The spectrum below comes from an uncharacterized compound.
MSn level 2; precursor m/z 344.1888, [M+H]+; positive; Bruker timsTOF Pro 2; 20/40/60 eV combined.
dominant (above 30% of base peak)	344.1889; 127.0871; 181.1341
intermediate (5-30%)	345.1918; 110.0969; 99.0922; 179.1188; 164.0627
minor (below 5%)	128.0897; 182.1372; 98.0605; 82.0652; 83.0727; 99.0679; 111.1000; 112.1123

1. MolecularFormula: C18H22FN5O
2. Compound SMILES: CN1CCC(N2CCC(Nc3ncnc4ccc(F)cc34)CC2)C1=O
